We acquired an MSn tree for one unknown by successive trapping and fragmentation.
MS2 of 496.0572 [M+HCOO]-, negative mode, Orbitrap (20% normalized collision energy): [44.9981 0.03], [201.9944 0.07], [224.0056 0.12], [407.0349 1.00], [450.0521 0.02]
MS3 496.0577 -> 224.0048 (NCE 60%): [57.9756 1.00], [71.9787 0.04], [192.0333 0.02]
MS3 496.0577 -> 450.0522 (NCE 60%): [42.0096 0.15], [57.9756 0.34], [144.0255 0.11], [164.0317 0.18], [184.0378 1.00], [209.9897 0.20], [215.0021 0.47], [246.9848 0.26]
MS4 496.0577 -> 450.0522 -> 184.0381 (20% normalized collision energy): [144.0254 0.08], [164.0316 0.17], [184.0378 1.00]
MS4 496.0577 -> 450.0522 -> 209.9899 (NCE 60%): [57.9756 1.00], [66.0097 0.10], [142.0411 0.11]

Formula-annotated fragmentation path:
C19H14ClF3N7O2S- -(CH2O2)-> C18H12ClF3N7S- -(C10H7F3N4)-> C8H5ClN3S-
FORMULA	C18H13ClF3N7S
SMILES	c1(-c2nnc(SCc3nnnn3-c3ccc(C(F)(F)F)cc3)n2C)ccccc1Cl
